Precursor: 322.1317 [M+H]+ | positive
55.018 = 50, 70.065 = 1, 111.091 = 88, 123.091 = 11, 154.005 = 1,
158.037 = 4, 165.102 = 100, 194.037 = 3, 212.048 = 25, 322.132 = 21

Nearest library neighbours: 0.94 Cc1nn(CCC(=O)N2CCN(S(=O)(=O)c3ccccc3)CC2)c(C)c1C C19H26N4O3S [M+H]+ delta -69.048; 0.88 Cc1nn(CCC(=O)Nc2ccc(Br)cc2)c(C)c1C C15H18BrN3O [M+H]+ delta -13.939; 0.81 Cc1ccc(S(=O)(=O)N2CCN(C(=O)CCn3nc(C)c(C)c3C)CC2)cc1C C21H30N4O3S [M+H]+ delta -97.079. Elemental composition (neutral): C16H20ClN3O2. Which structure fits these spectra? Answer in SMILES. Cc1c(C)nn(CCC(=O)Nc2cc(Cl)ccc2OC)c1C. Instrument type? Orbitrap ID-X. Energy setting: stepped or merged NCE 20/30/60.
